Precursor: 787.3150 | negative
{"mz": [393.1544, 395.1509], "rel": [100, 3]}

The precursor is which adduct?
[2M-H]-
Give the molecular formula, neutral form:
C17H26N6OS2
What's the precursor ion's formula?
C34H51N12O2S4-
Double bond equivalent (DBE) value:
8
Instrument:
Bruker timsTOF Pro 2
Energy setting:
20 eV
Collision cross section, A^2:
278.1
